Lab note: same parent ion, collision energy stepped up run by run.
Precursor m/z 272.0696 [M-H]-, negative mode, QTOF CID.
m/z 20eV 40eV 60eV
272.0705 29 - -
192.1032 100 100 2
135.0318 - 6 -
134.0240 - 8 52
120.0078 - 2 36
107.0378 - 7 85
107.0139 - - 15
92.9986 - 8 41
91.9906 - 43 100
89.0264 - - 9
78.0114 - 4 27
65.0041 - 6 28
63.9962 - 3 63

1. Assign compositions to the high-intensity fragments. 192.1032 C11H14NO2-; 134.0240 C7H4NO2-; 120.0078 C6H2NO2-; 92.9986 C5HO2-; 65.0041 C4HO-
2. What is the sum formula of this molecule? C12H16ClNO4
3. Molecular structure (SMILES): CC(C)(C)CN(CC(=O)O)C(=O)c1ccc(Cl)o1
